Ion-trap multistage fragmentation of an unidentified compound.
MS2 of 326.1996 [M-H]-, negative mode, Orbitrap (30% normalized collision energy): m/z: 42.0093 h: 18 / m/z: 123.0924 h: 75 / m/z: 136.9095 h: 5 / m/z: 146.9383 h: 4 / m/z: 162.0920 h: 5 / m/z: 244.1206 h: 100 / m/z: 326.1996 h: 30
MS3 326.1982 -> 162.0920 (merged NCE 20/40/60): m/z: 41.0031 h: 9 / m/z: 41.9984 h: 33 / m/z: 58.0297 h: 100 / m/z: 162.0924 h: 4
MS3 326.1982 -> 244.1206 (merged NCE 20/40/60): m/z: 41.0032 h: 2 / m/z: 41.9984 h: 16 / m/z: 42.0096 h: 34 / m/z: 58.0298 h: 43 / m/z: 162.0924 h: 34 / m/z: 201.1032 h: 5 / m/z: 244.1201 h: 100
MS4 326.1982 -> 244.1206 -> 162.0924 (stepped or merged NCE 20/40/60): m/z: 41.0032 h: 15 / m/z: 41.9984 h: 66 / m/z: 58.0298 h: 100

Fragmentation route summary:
C18H24N5O- -(C8H12N4)-> C10H12NO-
C18H24N5O- -(C6H10)-> C12H14N5O- -(C2H2N4)-> C10H12NO-
Chemical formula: C18H25N5O. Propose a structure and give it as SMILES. C1(n2nnnc2CNC(=O)CCCc2ccccc2)CCCCC1.
